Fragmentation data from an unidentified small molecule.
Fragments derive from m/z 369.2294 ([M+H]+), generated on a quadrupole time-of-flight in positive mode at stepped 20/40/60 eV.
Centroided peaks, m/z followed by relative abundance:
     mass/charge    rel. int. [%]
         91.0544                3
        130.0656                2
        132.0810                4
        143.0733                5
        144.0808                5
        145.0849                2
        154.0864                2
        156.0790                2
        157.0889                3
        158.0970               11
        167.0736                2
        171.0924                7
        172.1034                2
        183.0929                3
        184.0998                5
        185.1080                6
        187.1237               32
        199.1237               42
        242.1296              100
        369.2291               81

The [M+H]+ assignment implies a neutral mass of 369.2294 - 1.0073 = 368.2221 Da.
Mass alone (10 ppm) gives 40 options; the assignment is C21H28N4O2, error +2.4 ppm, RDBE 10.
So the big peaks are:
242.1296 C14H16N3O+, loss of C7H13NO
199.1237 C13H15N2+, loss of C8H14N2O2
187.1237 C12H15N2+, loss of C9H14N2O2
185.1080 C12H13N2+, loss of C9H16N2O2
184.0998 C12H12N2+, loss of C9H17N2O2
171.0924 C11H11N2+, loss of C10H18N2O2
91.0544 C7H7+, loss of C14H22N4O2
Cleavage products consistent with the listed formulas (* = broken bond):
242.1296 *C(=O)NCc1c(C)nn(-c2ccccc2C)c1C
199.1237 *Cc1c(C)nn(-c2ccccc2C)c1C
187.1237 *c1c(C)nn(-c2ccccc2C)c1C
185.1080 *c1c(C)nn(-c2ccccc2C)c1C
Formula C21H28N4O2 - structure Cc1ccccc1-n1nc(C)c(CNC(=O)N2CC(O)CC2C2CC2)c1C.
